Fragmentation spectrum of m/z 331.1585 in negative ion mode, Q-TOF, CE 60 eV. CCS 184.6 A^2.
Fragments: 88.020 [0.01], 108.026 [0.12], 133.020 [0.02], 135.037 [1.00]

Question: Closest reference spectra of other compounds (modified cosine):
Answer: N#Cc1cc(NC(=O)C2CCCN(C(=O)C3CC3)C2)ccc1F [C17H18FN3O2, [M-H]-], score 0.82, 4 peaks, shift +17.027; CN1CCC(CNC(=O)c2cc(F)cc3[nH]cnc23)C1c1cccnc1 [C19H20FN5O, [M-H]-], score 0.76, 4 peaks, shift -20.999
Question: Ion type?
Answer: [M-H]-
Question: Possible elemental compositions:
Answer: C15H26FN2O3P (-2.2 ppm), C8H23F2N8O2P (+2.4 ppm), C17H21FN4O2 (+2.8 ppm), C9H26ClFN8S (-4.8 ppm), C13H27ClF2N2O3 (-6.2 ppm); 40 CHNOPSFCl formulas within 10 ppm
Question: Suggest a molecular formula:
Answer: C17H21FN4O2
Question: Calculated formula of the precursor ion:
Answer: C17H20FN4O2-
Question: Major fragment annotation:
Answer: 135.037 C7H4FN2-, 108.026 C6H3FN-
Question: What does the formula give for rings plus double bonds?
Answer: 9
Question: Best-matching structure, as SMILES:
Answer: CN(C)C1(CNC(=O)C(=O)Nc2ccc(F)c(C#N)c2)CCCC1
